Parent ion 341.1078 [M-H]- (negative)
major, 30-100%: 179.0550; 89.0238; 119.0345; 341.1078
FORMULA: C12H22O11
NEUTRAL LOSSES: C6H10O5 (an anhydrohexose) to 179.0550
CLASS: Organic oxygen compounds > Organooxygen compounds > Carbohydrates and carbohydrate conjugates
NP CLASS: Carbohydrates > Saccharides > Disaccharides
SMILES: OCC1OC(OC2OC(CO)C(O)C(O)C2O)C(O)C(O)C1O
NAME: trehalose
REPORTED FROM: Caenorhabditis elegans, Streptomyces coelicolor, Streptomyces albidoflavus, Phellinus igniarius and 3 more
INSTRUMENT: Orbitrap ID-X
COLLISION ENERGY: NCE 20%
